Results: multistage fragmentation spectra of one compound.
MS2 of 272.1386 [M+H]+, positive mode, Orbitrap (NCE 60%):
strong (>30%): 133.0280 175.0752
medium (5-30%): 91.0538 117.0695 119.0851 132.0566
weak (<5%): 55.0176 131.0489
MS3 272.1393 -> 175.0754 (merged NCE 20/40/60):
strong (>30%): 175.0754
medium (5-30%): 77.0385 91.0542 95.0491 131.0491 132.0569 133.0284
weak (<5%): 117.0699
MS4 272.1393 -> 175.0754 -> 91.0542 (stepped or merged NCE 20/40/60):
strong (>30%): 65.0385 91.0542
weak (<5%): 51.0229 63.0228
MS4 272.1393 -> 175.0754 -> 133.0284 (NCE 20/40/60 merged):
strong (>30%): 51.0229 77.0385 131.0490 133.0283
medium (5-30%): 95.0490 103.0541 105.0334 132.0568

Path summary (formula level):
C15H18N3O2+ -(C4H7N3)-> C11H11O2+ -(C4H4O2)-> C7H7+
C15H18N3O2+ -(C4H7N3)-> C11H11O2+ -(C3H6)-> C8H5O2+
Top-ranked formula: C15H17N3O2. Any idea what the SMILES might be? CC1(C)COc2ccc(C(=O)NCc3ccn[nH]3)cc21.
